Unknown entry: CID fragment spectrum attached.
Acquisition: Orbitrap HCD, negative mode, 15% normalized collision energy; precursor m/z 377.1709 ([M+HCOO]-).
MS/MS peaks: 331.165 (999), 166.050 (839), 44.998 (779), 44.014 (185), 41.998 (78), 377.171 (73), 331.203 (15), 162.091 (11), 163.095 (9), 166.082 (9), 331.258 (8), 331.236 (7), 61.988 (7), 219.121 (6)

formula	C18H24N2O4
smiles	CCCCOc1ccc(NC(=O)NCCC(O)c2ccoc2)cc1
